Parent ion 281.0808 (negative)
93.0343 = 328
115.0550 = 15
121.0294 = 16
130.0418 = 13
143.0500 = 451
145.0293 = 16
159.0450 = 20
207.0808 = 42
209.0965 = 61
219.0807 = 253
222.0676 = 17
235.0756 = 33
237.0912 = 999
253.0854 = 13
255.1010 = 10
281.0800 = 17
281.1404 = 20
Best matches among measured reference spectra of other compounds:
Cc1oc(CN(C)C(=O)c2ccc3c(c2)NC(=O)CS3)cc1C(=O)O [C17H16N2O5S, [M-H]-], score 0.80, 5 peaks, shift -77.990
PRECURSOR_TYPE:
[M-H]-
Possible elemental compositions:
C9H18N2O6S (-1.7 ppm), C8H13F3N6S (+2.2 ppm), C15H16F2OS (-3.2 ppm), C17H14O4 (-4.0 ppm), C10H19O7P (+4.4 ppm); 23 CHNOPSFCl formulas within 5 ppm
Predicted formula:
C17H14O4
Interpreted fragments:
237.0912 C16H13O2-; 235.0756 C16H11O2-; 219.0807 C16H11O-; 209.0965 C15H13O-; 207.0808 C15H11O-; 143.0500 C10H7O-; 93.0343 C6H5O-
Instrument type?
Orbitrap ID-X
Energy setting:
20% (normalized)
